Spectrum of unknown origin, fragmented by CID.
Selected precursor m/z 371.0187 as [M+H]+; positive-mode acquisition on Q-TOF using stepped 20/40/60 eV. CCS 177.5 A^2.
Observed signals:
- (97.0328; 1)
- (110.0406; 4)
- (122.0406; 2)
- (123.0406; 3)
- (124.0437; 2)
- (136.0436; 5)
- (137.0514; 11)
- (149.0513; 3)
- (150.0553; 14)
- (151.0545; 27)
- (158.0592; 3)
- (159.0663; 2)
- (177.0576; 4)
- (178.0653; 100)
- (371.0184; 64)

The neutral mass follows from [M+H]+ as 371.0187 - 1.0073 = 370.0114 Da.
Formula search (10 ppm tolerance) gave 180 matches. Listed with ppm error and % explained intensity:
C12H8FN4O7P -0.1 ppm, 100%
C13H8ClFN4O6 -0.6 ppm, 100%
C12H8F2N6O2S2 -1.1 ppm, 100%
C13H10N2O9S +2.0 ppm, 100%
C14H9ClF2N4O2S +3.1 ppm, 100%
Fragments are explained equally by C14H9ClF2N4O2S and C13H10N2O9S; identified formula C14H9ClF2N4O2S (+3.1 ppm, RDBE 11).
Annotated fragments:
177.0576 C8H6FN4+, loss of C6H4ClFO2S
110.0406 C6H5FN+, loss of C8H5ClFN3O2S
Observed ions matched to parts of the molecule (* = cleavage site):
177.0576 *Nc1cc(-c2nc[nH]n2)ccc1F
110.0406 *Nc1cc(*)ccc1F
Answer: C14H9ClF2N4O2S, O=S(=O)(Nc1cc(-c2nc[nH]n2)ccc1F)c1c(F)cccc1Cl
